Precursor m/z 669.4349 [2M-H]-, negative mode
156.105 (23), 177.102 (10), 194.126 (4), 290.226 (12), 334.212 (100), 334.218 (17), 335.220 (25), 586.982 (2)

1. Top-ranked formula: C18H29N3O3
2. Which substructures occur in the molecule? carboxylic acid; amide; piperidine; pyrazole
3. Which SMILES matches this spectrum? Cc1nn(C)c(C)c1CC(C)C(=O)N1CCCC(CCC(=O)O)C1
4. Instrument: Bruker timsTOF Pro 2
5. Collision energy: 60 eV
6. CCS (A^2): 255.8
